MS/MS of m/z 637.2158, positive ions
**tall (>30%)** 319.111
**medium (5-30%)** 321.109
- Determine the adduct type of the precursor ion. [2M+H]+
- Elemental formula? C16H18N2O3S
- Elemental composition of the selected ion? C32H37N4O6S2+
- MS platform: Bruker timsTOF Pro 2
- Which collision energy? 20 eV
- Collision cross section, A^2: 236.5
